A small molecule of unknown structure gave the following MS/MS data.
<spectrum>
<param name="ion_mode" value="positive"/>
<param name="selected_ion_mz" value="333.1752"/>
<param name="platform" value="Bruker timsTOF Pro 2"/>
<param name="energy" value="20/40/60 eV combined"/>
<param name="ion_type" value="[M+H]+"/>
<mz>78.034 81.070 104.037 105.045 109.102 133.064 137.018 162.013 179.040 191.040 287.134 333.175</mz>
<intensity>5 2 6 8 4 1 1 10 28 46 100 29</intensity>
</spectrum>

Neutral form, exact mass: 332.1671
Identify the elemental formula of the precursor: C17H25N4OS+
Fragmentation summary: 287.134 C15H19N4S+; 191.040 C8H7N4S+; 179.040 C7H7N4S+
Note: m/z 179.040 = C7H7N4S+
So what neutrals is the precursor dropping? C2H6O (ethanol) to 287.134
Molecular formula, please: C17H24N4OS
From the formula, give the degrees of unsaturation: 8
Which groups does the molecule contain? aniline nitrogen, pyridine
SMILES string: CCOC(CCNc1nnc(-c2ccccn2)s1)C1CCCC1
Any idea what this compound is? N-(3-cyclopentyl-3-ethoxypropyl)-5-(pyridin-2-yl)-1,3,4-thiadiazol-2-amine
